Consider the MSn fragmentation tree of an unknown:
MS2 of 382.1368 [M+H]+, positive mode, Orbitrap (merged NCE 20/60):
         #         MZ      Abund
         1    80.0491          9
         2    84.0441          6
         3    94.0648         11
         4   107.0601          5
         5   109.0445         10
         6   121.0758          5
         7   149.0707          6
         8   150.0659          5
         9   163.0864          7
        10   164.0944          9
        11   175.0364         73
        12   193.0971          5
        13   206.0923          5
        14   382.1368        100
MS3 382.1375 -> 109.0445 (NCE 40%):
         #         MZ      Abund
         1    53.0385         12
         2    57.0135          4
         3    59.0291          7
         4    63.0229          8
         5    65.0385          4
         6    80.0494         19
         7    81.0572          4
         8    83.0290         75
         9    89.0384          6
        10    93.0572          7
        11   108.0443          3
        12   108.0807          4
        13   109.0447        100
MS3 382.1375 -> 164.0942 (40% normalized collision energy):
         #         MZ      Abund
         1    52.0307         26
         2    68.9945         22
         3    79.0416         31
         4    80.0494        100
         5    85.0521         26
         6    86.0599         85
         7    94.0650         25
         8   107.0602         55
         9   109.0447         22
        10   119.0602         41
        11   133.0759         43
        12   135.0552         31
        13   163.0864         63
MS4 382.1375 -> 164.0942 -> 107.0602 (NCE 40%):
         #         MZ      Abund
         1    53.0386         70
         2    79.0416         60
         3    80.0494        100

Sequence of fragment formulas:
C18H19F3N3O3+ -(C9H7F3NO2)-> C9H12N2O+ -(C3H5O)-> C6H7N2+
{"formula": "C18H18F3N3O3", "smiles": "O=C(NCc1ccc(OC(F)(F)F)cc1)c1cncc(N2CCOCC2)c1"}
